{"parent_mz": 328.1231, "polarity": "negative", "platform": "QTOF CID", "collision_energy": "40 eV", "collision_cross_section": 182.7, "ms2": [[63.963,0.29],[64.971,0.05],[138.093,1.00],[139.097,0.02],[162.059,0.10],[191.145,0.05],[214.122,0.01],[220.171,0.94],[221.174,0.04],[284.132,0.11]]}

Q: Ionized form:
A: [M-H]-
Q: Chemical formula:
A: C15H23NO5S
Q: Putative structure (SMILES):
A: C1CC(CNC(=O)C2(C(=O)O)CC3(CCC3)C2)CCS1(=O)=O
